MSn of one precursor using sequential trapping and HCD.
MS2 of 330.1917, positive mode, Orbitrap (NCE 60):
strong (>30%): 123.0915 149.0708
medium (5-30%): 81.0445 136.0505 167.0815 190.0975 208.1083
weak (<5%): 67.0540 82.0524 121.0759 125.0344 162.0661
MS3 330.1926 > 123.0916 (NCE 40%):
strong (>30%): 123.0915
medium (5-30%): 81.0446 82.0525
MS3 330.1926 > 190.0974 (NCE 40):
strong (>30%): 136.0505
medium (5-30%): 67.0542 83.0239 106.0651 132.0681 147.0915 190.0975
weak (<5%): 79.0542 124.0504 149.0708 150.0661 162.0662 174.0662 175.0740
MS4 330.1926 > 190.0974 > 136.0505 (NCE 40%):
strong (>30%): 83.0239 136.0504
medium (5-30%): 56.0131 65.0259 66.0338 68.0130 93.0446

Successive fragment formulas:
C17H24N5O2+ -(C10H13N3O2)-> C7H11N2+
C17H24N5O2+ -(C7H12N2O)-> C10H12N3O+ -(C4H6)-> C6H6N3O+
Q: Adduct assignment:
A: [M+H]+
Q: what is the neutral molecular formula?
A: C17H23N5O2
Q: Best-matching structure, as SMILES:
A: c1c(C2CCCOC2)nn(C)c1NC(=O)c1cnc2n1CCCC2
